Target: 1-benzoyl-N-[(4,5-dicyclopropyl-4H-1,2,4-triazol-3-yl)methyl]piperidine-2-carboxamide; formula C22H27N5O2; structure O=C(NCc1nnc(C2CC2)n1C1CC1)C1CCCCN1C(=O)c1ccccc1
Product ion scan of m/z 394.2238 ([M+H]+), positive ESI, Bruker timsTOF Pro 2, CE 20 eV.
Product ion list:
big peaks, > 30 %: 216.103 [C13H14NO2+], 394.225 [C22H28N5O2+], 188.108 [C12H14NO+] | mid-size peaks, 5–30 %: 376.214 [C22H26N5O+], 179.130 [C9H15N4+] | small peaks, ≤ 5 %: 105.034 [C7H5O+]
Collision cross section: 197.7
